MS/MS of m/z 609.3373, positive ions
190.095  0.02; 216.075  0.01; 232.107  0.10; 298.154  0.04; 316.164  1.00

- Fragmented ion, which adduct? [2M+Na]+
- Formula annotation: C15H23N3O3
- Structure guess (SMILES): Cn1ccnc1C1OCCC1NC(=O)CC1(O)CCCC1
- MS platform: Bruker timsTOF Pro 2
- CE: 60 eV
- CCS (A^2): 245.9
